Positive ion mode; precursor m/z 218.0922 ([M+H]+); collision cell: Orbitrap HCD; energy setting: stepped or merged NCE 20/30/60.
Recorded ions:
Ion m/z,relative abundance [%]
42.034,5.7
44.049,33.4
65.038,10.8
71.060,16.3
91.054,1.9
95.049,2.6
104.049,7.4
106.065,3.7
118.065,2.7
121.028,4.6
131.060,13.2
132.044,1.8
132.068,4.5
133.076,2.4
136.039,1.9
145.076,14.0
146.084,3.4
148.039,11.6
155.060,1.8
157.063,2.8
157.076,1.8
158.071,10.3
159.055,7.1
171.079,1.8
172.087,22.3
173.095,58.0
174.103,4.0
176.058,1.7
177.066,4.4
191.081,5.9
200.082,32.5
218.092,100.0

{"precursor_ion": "C11H12N3O2+", "fragments": "200.082 C11H10N3O+, 173.095 C10H11N3+, 172.087 C10H10N3+", "neutral_losses": "H2O (water) to 200.082, CH2O2 (formic acid (or H2O + CO)) to 172.087", "formula": "C11H11N3O2", "smiles": "Cn1cc(Nc2cccc(C(=O)O)c2)cn1"}
